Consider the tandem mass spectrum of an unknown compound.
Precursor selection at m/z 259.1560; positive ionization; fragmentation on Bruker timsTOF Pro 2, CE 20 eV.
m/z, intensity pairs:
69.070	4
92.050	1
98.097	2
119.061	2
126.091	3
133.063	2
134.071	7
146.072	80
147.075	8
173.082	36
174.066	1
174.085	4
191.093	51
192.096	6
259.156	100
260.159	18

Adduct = [M+H]+
Formula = C14H18N4O
Smiles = O=C(Cn1cc(-n2cccc2)cn1)NCC1CCC1
